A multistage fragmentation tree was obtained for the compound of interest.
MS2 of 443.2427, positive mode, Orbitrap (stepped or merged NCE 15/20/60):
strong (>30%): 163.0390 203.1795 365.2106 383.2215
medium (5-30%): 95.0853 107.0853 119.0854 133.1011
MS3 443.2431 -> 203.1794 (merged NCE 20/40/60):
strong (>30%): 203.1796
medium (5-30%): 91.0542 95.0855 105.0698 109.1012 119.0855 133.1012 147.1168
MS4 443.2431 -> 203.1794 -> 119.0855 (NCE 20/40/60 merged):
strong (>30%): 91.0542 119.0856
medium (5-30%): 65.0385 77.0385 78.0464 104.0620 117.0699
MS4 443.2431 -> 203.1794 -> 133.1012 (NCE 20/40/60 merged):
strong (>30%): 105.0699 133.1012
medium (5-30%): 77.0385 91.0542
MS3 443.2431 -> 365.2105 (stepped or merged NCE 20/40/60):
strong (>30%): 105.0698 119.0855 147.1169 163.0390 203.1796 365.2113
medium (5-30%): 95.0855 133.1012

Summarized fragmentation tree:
C26H35O6+ -(C11H12O6)-> C15H23+ -(C6H12)-> C9H11+
C26H35O6+ -(C11H12O6)-> C15H23+ -(C5H10)-> C10H13+
C26H35O6+ -(C2H6O3)-> C24H29O3+
Question: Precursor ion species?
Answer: [M+H]+
Question: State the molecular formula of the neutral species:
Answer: C26H34O6
Question: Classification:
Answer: Phenylpropanoids and polyketides / Coumarins and derivatives
Question: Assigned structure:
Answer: CC(=O)OC1CCC2(C)C(COc3ccc4ccc(=O)oc4c3)C(C)(O)CCC2C1(C)C
Question: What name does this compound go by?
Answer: 3-O-Acetylepisamarcandin
Question: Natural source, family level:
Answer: Apiaceae
